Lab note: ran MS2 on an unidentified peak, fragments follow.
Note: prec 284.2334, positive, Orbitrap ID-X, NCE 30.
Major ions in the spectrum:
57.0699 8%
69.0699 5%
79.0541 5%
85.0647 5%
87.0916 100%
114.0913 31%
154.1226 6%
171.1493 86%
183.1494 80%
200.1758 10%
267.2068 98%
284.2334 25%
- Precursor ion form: [M+H]+
- What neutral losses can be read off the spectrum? H3N (ammonia) to 267.2068
- Formula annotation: C15H29N3O2
- Proposed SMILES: CC(C)CC(=O)N1CCN(C(=O)CCCCCN)CC1
